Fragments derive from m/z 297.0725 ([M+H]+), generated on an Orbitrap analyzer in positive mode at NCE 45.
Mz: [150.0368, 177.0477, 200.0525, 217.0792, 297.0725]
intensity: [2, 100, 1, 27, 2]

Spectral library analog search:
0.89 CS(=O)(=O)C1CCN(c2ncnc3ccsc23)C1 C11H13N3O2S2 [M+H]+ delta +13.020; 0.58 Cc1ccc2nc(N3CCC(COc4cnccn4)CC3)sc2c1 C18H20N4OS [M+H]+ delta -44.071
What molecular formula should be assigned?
C13H16N2O2S2
State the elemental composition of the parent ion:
C13H17N2O2S2+
Major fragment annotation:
217.0792 C12H13N2S+; 177.0477 C9H9N2S+
2D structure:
C1(S(C)(=O)=O)CCN(c2nc3cccc(C)c3s2)C1
